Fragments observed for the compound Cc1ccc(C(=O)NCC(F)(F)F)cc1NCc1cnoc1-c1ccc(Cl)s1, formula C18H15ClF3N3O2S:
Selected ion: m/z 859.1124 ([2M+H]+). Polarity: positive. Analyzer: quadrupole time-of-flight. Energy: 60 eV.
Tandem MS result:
Intense [>30%]: 197.9783. Moderate [5-30%]: 108.0808 143.9676 144.9517 233.0896 245.0885.
